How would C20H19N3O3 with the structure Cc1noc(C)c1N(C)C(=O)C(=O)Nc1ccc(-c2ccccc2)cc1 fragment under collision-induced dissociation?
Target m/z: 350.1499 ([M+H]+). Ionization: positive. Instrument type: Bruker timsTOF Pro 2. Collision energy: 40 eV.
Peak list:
**big peaks (>30%)** 155.082 [C7H11N2O2+]	113.071 [C5H9N2O+]	168.082 [C12H10N+]
**mid-size peaks (5-30%)** 86.061	141.070	123.056 [C6H7N2O+]
**small peaks (<5%)** 70.065 [C4H8N+]	96.045 [C5H6NO+]	82.065	112.064 [C5H8N2O+]	110.061 [C6H8NO+]	153.068 [C7H9N2O2+]	85.076 [C4H9N2+]	127.087 [C6H11N2O+]	111.056 [C5H7N2O+]	71.060
Ion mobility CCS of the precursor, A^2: 196.2
